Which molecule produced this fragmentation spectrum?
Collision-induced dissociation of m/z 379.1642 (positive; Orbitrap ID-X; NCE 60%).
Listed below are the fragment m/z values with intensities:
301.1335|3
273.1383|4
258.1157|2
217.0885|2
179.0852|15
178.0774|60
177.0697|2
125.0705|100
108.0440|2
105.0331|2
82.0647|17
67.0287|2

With [M+H]+ as the ion type, we get M = 379.1642 - 1.0073 = 378.1569.
49 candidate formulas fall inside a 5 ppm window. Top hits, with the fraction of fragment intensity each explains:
C16H23N6O3P 0.0 ppm, 100%
C15H19FN8O3 +1.3 ppm, 100%
C12H20F2N8O4 -1.7 ppm, 99%
C22H22N2O4 -2.7 ppm, 100%
Equal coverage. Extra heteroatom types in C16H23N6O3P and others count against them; C22H22N2O4 stands (-2.7 ppm, RDBE 13).
Explaining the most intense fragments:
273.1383 C19H17N2+, loss of C3H6O4
179.0852 C14H11+, loss of C8H12N2O4
178.0774 C14H10+, loss of C8H13N2O4
125.0705 C6H9N2O+, loss of C16H14O3
Possible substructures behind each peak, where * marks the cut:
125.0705 *Oc1nc(C)cc(C)n1
Output: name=Ambrisentan; formula=C22H22N2O4; smiles=COC(c1ccccc1)(c1ccccc1)C(Oc1nc(C)cc(C)n1)C(=O)O
What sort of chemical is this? Benzene and substituted derivatives / Diphenylmethanes
